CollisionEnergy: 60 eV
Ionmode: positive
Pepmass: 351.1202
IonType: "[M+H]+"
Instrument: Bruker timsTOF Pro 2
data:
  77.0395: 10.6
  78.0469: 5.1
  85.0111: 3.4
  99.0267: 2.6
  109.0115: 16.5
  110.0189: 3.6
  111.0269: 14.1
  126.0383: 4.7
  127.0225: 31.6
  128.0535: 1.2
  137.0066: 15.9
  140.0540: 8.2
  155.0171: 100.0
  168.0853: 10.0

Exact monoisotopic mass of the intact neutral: 350.1123
Identify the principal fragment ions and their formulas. 155.0171 C7H7O2S+; 137.0066 C7H5OS+; 127.0225 C6H7OS+; 111.0269 C6H7S+; 109.0115 C6H5S+
Can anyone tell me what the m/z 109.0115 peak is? C6H5S+
Formula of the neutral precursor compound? C17H22N2O2S2
RDB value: 8
Functional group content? carboxylic acid, tertiary amine, piperidine, thiophene, thiazole
Which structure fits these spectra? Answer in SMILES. C1CCN(Cc2cc(C(=O)O)sc2C)CC1c1nc(C)c(C)s1
Library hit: 4-{[3-(4,5-dimethyl-1,3-thiazol-2-yl)piperidin-1-yl]methyl}-5-methylthiophene-2-carboxylic acid
